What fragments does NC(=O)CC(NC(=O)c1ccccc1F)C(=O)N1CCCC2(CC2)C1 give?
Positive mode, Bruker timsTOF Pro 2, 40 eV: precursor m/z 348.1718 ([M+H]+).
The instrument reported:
67.054 3 C5H7+
70.029 3 C3H4NO+
93.070 3 C7H9+
95.029 5 C6H4F+
95.086 25 C7H11+
98.024 2 C4H4NO2+
110.024 2 C5H4NO2+
112.112 31 C7H14N+
123.024 100 C7H4FO+
140.051 3 C7H7FNO+
166.066 3 C9H9FNO+
192.045 5 C10H7FNO2+
192.102 6 C11H14NO2+
